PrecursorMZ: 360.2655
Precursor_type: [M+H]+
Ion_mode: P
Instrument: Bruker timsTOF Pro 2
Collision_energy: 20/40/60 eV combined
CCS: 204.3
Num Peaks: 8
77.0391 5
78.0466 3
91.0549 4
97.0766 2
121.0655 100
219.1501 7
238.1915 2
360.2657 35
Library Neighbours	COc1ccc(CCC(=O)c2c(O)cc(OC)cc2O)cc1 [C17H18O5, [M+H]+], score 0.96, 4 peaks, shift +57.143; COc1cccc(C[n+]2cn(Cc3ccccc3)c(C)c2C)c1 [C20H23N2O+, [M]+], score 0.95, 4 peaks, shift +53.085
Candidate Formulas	C21H33N3O2 (+2.6 ppm), C11H31F2N9O2 (+3.7 ppm), C16H34ClN7 (+5.0 ppm); 14 CHNOPSFCl formulas within 10 ppm
Formula	C21H33N3O2
Fragments	219.1501 C13H19N2O+; 121.0655 C8H9O+; 91.0549 C7H7+; 77.0391 C6H5+
Groups	amide, methoxy, tertiary amine, benzene ring, piperazine
Smiles	COc1ccc(CN2CCN(CCC(=O)NC3CCCCC3)CC2)cc1
Name	N-cyclohexyl-3-{4-[(4-methoxyphenyl)methyl]piperazin-1-yl}propanamide
